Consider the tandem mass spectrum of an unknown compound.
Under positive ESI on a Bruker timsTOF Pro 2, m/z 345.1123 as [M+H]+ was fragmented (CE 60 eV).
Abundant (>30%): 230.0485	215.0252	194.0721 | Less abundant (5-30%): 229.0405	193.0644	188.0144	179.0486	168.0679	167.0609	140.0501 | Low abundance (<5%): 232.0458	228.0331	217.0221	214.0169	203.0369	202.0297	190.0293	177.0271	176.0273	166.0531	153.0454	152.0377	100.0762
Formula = C17H17ClN4O2
Smiles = Cc1cc(Cl)c2ncc(C#N)c(NCC(=O)N3CCOCC3)c2c1
